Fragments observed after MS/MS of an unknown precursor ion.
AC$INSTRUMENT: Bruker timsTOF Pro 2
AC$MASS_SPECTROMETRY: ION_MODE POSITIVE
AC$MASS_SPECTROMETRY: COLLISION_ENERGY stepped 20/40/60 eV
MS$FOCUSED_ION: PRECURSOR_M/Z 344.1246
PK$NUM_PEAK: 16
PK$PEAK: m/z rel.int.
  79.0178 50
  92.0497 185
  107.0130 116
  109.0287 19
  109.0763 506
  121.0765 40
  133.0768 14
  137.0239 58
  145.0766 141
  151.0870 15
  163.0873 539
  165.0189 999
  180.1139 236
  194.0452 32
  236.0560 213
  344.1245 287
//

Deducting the [M+H]+ adduct from the precursor gives 344.1246 - 1.0073 = 343.1173 Da.
Formula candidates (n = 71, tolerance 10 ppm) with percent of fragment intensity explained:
C17H17N3O5 +1.5 ppm, 100%
C14H18FN3O6 -1.9 ppm, 100%
C15H19F2N3O2S +2.1 ppm, 100%
C11H18N7O4P +4.5 ppm, 93%
Candidate C17H17N3O5 preferred (+1.5 ppm, RDBE 11); candidates such as C14H18FN3O6 achieve the same coverage only with more heteroatom kinds.
Assigned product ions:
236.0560 C11H10NO5+, loss of C6H8N2
180.1139 C9H14N3O+, loss of C8H4O4
165.0189 C8H5O4+, loss of C9H13N3O
163.0873 C9H11N2O+, loss of C8H7NO4
145.0766 C9H9N2+, loss of C8H9NO5
137.0239 C7H5O3+, loss of C10H13N3O2
109.0763 C6H9N2+, loss of C11H9NO5
107.0130 C6H3O2+, loss of C11H15N3O3
92.0497 C6H6N+, loss of C11H12N2O5
Fragment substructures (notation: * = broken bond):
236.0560 *C(=O)CCNC(=O)c1cc2c(cc1O)OCO2
180.1139 *NCCC(=O)Nc1cccc(C)n1
165.0189 *C(=O)c1cc2c(cc1O)OCO2
163.0873 *CCC(=O)Nc1cccc(C)n1
Annotated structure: 3-[(6-hydroxy-1,3-dioxaindan-5-yl)formamido]-N-(6-methylpyridin-2-yl)propanamide (C17H17N3O5), Cc1cccc(NC(=O)CCNC(=O)c2cc3c(cc2O)OCO3)n1
